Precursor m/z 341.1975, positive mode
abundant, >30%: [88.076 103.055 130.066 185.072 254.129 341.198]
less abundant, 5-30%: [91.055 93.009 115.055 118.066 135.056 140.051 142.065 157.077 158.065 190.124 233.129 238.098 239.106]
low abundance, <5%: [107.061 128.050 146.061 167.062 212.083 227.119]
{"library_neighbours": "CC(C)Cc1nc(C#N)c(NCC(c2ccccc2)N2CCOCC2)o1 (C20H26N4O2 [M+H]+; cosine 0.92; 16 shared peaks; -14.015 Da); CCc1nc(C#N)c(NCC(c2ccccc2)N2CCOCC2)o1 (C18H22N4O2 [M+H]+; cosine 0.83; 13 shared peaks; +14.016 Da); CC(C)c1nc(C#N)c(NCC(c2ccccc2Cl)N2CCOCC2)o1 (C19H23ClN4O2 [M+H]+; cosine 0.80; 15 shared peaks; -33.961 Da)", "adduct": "[M+H]+", "neutral_mass": "340.1899", "candidate_formulas": "C19H24N4O2 (+0.9 ppm), C12H24N10S (-1.1 ppm), C15H29FO7 (+1.4 ppm), C14H27F3N4S (-1.8 ppm), C13H30Cl2N6 (-2.0 ppm); 38 CHNOPSFCl formulas within 10 ppm", "formula": "C19H24N4O2", "smiles": "CC(C)c1nc(C#N)c(NCC(c2ccccc2)N2CCOCC2)o1", "name": "5-{[2-(morpholin-4-yl)-2-phenylethyl]amino}-2-(propan-2-yl)-1,3-oxazole-4-carbonitrile", "instrument": "Bruker timsTOF Pro 2", "collision_energy": "stepped 20/40/60 eV", "ccs": "185.1"}
